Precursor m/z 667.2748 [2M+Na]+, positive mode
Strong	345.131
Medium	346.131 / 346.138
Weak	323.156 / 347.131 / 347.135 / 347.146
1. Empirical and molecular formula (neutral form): C18H18N4O2
2. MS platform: Bruker timsTOF Pro 2
3. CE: 20 eV
4. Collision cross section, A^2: 260.1
